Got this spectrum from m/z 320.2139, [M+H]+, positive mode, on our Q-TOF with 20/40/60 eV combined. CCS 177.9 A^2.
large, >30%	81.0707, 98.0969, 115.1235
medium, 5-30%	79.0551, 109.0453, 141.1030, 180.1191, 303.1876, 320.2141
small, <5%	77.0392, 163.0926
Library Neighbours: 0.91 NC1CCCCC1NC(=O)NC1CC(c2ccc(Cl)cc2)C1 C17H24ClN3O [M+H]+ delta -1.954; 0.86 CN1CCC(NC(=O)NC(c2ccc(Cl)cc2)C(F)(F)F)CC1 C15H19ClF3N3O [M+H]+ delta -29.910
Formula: C18H26FN3O
Fragments: 141.1030 C7H13N2O+; 115.1235 C6H15N2+; 109.0453 C7H6F+; 98.0969 C6H12N+; 81.0707 C6H9+
Diagnostic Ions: 109.0453 = fluorobenzyl
Smiles: C1CCC(N)C(NC(=O)NC2CCC(c3cccc(F)c3)C2)C1
